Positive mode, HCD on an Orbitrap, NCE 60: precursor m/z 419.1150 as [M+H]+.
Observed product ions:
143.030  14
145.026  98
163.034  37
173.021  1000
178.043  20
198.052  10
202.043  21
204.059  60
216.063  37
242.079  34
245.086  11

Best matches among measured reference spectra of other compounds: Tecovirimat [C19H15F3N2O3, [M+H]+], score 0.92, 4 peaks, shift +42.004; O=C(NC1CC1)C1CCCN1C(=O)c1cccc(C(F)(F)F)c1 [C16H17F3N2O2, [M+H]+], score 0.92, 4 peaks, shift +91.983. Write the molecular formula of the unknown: C20H17F3N4OS. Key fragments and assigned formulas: 204.059 C10H10N3S+, 173.021 C8H4F3O+, 145.026 C7H4F3+. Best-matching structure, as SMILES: O=C(c1ccc(C(F)(F)F)cc1)N1CCN(c2ccc(-c3cccs3)nn2)CC1.
